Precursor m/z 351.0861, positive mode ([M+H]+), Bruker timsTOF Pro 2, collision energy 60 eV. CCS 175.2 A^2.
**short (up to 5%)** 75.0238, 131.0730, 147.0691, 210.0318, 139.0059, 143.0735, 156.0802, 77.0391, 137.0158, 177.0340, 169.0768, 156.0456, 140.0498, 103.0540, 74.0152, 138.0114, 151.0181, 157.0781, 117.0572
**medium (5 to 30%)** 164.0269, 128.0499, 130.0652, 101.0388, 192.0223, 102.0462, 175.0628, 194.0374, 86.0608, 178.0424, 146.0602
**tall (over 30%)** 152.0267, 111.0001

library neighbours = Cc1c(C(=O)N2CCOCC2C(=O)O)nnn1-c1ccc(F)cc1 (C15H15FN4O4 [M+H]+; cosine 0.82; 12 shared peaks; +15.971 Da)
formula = C15H15ClN4O4
diagnostic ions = 77.0391 = phenyl
groups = carboxylic acid, amide, benzene ring, morpholine, aryl chloride
smiles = Cc1c(C(=O)N2CCOCC2C(=O)O)nnn1-c1ccccc1Cl
name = 4-[1-(2-chlorophenyl)-5-methyl-1H-1,2,3-triazole-4-carbonyl]morpholine-3-carboxylic acid
